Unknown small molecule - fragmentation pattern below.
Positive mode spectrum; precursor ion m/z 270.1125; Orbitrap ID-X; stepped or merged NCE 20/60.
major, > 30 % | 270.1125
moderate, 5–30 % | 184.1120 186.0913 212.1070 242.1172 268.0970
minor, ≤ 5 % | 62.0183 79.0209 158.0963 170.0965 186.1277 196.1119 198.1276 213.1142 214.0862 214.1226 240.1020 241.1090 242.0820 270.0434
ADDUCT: [M+H]+
FORMULA: C16H15NO3
SMILES: c12c3c(cc4cc(C=O)c(=O)oc14)CCCN3CCC2
